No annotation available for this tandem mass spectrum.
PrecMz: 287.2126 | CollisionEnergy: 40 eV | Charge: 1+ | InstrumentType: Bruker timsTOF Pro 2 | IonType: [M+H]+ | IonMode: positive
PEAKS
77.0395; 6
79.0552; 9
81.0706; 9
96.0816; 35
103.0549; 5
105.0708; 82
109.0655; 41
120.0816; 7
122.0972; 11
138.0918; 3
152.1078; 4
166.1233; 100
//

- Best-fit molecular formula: C18H26N2O
- Structural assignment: CC(NC(=O)C1(C2CCN(C)CC2)CC1)c1ccccc1
